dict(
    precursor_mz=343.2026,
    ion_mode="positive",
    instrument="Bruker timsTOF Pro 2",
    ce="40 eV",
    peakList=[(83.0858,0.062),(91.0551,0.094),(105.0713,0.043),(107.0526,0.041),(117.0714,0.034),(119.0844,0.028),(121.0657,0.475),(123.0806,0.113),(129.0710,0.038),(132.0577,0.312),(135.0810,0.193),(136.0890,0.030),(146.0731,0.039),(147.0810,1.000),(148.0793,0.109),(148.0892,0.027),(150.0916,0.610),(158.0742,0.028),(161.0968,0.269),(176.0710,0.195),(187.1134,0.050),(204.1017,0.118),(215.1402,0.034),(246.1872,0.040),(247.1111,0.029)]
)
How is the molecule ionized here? [M+H-NH3]+
Formulas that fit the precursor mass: C12H31ClFN7O2 (+1.9 ppm), C20H29N3O3 (+2.7 ppm), C15H29F4N3O2 (+6.4 ppm), C17H31ClFN5 (-9.3 ppm); 27 CHNOPSFCl formulas within 10 ppm
MolecularFormula: C20H29N3O3
Q: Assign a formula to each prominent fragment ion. 150.0916 C9H12NO+; 147.0810 C10H11O+; 121.0657 C8H9O+
What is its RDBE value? 8
Connectivity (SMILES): COc1ccc2c(c1)CN(C(=O)CCNC(N)=O)C(C1CCCCC1)C2
